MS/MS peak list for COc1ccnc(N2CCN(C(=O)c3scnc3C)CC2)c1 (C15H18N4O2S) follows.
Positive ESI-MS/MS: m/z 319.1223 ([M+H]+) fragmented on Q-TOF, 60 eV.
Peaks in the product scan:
strong (>30%): 126.001 98.006 70.996
weak (<5%): 151.087 108.045
